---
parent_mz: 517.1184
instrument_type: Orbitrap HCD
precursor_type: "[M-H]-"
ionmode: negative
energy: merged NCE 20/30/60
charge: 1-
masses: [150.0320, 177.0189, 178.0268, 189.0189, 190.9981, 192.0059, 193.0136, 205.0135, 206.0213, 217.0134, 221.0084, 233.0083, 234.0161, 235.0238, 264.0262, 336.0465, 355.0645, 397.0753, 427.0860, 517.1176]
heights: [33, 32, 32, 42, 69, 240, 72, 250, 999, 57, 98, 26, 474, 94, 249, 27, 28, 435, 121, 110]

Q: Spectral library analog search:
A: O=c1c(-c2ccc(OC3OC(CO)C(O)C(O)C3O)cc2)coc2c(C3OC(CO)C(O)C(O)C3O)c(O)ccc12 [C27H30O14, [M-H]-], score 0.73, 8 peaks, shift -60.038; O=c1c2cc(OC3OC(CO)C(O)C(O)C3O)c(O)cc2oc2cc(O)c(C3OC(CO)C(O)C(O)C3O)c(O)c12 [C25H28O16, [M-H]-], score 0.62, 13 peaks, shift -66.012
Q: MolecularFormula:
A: C21H26O15
Q: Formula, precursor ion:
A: C21H25O15-
Q: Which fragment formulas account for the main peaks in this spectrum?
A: 427.0860 C18H19O12-, 397.0753 C17H17O11-, 264.0262 C12H8O7-, 234.0161 C11H6O6-, 221.0084 C10H5O6-, 206.0213 C10H6O5-, 205.0135 C10H5O5-, 192.0059 C9H4O5-
Q: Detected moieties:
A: phenol; alcohol; glycoside; benzene ring
Q: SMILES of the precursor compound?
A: O=c1ccc2c(O)c(C3OC(CO)C(O)C(O)C3O)c(O)c(OC3OC(CO)C(O)C(O)C3O)c2o1
